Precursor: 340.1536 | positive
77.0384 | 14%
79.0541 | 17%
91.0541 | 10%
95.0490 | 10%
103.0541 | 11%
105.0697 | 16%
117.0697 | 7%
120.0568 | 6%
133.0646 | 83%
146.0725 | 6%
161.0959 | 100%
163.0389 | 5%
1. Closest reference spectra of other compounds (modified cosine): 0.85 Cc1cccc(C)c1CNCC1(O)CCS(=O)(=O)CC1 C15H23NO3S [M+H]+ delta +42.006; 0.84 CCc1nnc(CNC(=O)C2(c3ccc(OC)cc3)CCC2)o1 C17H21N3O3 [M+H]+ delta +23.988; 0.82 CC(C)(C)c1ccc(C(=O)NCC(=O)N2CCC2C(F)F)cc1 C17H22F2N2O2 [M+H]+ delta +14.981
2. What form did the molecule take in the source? [M+H]+
3. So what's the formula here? C20H21NO4
4. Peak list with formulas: 161.0959 C11H13O+; 133.0646 C9H9O+; 105.0697 C8H9+; 103.0541 C8H7+; 95.0490 C6H7O+; 91.0541 C7H7+; 79.0541 C6H7+; 77.0384 C6H5+
5. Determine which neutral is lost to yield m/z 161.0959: C9H9NO3
6. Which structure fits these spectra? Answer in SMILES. COC(=O)c1ccc(C(=O)NC(C)Cc2ccc3c(c2)CCO3)cc1
7. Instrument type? Orbitrap ID-X, MSn scans merged into one pseudo-MS2
8. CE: NCE 20/30/40/60 merged
